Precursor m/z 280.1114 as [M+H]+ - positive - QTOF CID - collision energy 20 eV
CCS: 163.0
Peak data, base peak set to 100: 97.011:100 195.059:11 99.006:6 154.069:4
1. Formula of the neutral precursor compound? C13H17N3O2S
2. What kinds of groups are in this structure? amide; tertiary amine; thiophene
3. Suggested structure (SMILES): Cc1cc(NC(=O)C(C)N(C)Cc2cccs2)on1
